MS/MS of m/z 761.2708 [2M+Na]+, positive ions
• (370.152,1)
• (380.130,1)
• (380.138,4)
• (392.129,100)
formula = C19H17F2N5O
instrument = Bruker timsTOF Pro 2
collision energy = stepped 20/40/60 eV
ccs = 262.9
